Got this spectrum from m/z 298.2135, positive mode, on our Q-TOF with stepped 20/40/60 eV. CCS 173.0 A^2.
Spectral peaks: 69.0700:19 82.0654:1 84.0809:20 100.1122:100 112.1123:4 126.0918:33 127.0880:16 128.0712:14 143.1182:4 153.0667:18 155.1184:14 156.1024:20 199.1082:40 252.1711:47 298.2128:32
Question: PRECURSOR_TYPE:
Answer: [M+H]+
Question: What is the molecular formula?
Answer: C15H27N3O3
Question: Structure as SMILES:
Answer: CCOC(=O)N1CCC(NC(=O)N(C)CC2CCC2)CC1
Question: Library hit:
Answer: ethyl 4-{[(cyclobutylmethyl)(methyl)carbamoyl]amino}piperidine-1-carboxylate
